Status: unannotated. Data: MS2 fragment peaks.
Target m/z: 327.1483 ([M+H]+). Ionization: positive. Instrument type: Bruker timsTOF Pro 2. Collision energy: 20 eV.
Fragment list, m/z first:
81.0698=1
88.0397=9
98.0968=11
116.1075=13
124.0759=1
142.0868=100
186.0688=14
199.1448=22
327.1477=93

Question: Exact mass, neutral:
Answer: 326.1397
Question: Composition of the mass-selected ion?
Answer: C16H24ClN2O3+
Question: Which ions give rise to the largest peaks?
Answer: 199.1448 C10H19N2O2+; 186.0688 C9H13ClNO+; 142.0868 C7H12NO2+; 116.1075 C6H14NO+; 98.0968 C6H12N+
Question: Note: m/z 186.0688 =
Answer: C9H13ClNO+
Question: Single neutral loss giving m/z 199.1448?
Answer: C6H5ClO
Question: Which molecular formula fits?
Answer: C16H23ClN2O3
Question: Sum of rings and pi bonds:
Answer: 6
Question: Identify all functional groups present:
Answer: alcohol, urea, benzene ring, piperidine, aryl chloride
Question: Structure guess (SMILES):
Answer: CC(CNC(=O)N1CCCC(CO)C1)Oc1ccc(Cl)cc1
